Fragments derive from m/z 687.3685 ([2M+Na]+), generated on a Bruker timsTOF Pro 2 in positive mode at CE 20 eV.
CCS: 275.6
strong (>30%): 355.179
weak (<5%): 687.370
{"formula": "C22H24N2O"}
